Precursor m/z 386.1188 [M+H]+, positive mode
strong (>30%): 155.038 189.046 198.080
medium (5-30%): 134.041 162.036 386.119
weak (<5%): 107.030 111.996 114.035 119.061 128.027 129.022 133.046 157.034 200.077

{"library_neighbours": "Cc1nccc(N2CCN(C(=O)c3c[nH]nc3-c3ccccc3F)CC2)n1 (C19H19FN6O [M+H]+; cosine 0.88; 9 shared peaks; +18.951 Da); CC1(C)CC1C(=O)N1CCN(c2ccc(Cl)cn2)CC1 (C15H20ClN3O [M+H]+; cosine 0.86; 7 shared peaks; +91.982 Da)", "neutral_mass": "385.1106", "candidate_formulas": "C11H19Cl2F2N9 (+1.7 ppm), C19H17ClFN5O (+2.5 ppm), C12H25ClN5O3PS (+2.9 ppm), C13H22Cl2FN5O3 (+8.2 ppm), C19H22ClF2NOS (+9.5 ppm); 134 CHNOPSFCl formulas within 10 ppm", "formula": "C19H17ClFN5O", "fragments": "155.038 C7H8ClN2+", "smiles": "c1ccc(F)c(-c2n[nH]cc2C(=O)N2CCN(c3ncccc3Cl)CC2)c1", "name": "1-(3-chloropyridin-2-yl)-4-[3-(2-fluorophenyl)-1H-pyrazole-4-carbonyl]piperazine", "instrument": "Bruker timsTOF Pro 2", "collision_energy": "stepped 20/40/60 eV", "ccs": "180.4"}
